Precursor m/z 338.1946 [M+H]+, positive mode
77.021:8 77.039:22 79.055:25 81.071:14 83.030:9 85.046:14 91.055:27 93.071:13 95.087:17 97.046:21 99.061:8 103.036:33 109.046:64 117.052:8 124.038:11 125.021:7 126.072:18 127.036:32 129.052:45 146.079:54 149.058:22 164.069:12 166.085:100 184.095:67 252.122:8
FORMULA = C16H26F3NO3
SMILES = O=C(CCCC1CCOCC1)N1CCCC(O)(C(F)(F)F)CC1
INSTRUMENT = Bruker timsTOF Pro 2
COLLISION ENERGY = 60 eV
CCS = 173.8
